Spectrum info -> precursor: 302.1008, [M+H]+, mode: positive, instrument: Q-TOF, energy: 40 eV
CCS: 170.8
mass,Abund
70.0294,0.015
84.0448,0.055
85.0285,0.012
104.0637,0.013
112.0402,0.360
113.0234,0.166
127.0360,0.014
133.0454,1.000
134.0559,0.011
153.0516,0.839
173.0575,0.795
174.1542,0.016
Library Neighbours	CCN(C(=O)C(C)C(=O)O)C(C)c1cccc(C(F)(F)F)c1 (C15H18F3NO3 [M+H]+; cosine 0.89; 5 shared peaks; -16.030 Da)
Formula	C14H14F3NO3
Smiles	c1cc(C(F)(F)F)ccc1C(C)NC(=O)C1CC1C(=O)O
Name	2-({1-[4-(trifluoromethyl)phenyl]ethyl}carbamoyl)cyclopropane-1-carboxylic acid
